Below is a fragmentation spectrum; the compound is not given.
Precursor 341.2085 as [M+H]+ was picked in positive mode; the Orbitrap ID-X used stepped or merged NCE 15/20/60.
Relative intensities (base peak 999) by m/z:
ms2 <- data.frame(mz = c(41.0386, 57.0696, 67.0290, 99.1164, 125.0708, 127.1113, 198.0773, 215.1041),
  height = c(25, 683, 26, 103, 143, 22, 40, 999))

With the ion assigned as [M+H]+, the free molecule has mass 341.2085 - 1.0073 = 340.2012.
Even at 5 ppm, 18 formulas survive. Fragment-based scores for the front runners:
C18H24N6O +0.2 ppm, 100%
C14H29FN2O6 +0.8 ppm, 92%
C15H33FN2OS2 -1.8 ppm, 92%
C18H24N6O accounts for the largest share of fragment intensity and is selected (+0.2 ppm, RDBE 10).
What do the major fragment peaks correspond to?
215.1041 C10H11N6+, loss of C8H14O
198.0773 C10H8N5+, loss of C8H17NO
99.1164 C7H15+, loss of C11H10N6O
57.0696 C4H9+, loss of C14H16N6O; butyl cation
Verdict: CCCC(CCC)C(=O)Nc1c(C#N)cnn1-c1nc(C)cc(C)n1 (formula C18H24N6O).
